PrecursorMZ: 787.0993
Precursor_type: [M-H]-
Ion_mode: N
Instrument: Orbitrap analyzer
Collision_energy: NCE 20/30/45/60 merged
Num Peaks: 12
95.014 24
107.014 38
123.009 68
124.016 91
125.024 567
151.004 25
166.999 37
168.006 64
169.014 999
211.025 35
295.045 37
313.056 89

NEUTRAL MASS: 788.1072
FORMULA: C34H28O22
PRECURSOR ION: C34H27O22-
FRAGMENTS: 169.014 C7H5O5-; 125.024 C6H5O3-; 124.016 C6H4O3-
DIAGNOSTIC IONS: 169.014 = gallate
CLASS: Phenylpropanoids and polyketides / Tannins
GROUPS: ester, phenol, alcohol, benzene ring
NAME: 1,3,4,6-Tetragalloylglucose
SMILES: c1c(C(=O)OC2C(O)C(OC(=O)c3cc(O)c(O)c(O)c3)OC(COC(=O)c3cc(O)c(O)c(O)c3)C2OC(=O)c2cc(O)c(O)c(O)c2)cc(O)c(O)c1O
MAIN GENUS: Euphorbia
